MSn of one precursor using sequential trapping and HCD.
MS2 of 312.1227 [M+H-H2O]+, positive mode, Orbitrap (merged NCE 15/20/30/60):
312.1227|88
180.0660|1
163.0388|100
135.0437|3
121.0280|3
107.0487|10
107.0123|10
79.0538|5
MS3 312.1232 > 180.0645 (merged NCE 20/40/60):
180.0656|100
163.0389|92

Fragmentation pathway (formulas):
C18H18NO4+ -(C9H8O)-> C9H10NO3+
Q: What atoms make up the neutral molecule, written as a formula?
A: C18H19NO5
Q: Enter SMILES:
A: c1ccc2c(c1C(=O)NCC1(O)CCCc3occc31)OCCO2
